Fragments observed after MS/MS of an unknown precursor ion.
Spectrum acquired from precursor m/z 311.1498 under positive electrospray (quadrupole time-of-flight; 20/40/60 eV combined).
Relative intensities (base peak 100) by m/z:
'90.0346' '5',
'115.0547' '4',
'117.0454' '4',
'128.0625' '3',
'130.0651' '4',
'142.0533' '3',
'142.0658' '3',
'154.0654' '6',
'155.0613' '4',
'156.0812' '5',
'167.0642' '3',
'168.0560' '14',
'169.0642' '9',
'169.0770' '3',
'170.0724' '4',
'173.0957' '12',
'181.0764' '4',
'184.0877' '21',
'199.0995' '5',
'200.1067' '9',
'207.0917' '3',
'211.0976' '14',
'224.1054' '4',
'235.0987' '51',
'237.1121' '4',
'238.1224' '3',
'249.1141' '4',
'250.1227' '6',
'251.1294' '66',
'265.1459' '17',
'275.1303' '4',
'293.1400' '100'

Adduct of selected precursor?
[M+H]+
Assigned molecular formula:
C17H18N4O2
Molecular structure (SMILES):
OCc1ccc(CNc2cccc(-c3nc(C4CC4)n[nH]3)c2)o1
Q: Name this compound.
[5-({[3-(3-cyclopropyl-1H-1,2,4-triazol-5-yl)phenyl]amino}methyl)furan-2-yl]methanol
